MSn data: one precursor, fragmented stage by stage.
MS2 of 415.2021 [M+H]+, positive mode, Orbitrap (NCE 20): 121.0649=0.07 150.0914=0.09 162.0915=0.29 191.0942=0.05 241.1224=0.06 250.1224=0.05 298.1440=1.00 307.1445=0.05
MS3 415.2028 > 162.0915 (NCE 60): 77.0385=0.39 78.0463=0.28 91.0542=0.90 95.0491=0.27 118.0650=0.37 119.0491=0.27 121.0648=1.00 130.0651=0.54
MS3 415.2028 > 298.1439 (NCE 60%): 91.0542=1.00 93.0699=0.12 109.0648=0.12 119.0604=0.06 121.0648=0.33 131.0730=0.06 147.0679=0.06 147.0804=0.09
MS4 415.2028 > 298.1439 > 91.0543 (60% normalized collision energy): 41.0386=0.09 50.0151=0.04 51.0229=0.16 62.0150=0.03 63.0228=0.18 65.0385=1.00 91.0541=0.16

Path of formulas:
C26H27N2O3+ -(C16H15NO2)-> C10H12NO+
C26H27N2O3+ -(C8H7N)-> C18H20NO3+ -(C11H13NO3)-> C7H7+
Question: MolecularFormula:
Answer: C26H26N2O3
Question: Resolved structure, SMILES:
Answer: COc1ccc(C(CNC(=O)COc2ccccc2C)c2c[nH]c3ccccc23)cc1
